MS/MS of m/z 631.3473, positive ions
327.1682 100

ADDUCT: [2M+Na]+
NEUTRAL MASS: 304.1787
FORMULA: C17H24N2O3
FRAGMENTS: 327.1682 C17H24N2NaO3+
INSTRUMENT: Bruker timsTOF Pro 2
COLLISION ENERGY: 40 eV
CCS: 245.9
